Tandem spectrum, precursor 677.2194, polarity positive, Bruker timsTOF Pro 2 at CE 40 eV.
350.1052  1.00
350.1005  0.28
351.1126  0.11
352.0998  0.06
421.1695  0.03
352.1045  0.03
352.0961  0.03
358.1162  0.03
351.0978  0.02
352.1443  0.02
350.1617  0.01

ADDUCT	[2M+Na]+
NEUTRAL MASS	327.1154
FORMULA	C16H17N5OS
FRAGMENTS	350.1052 C16H17N5NaOS+
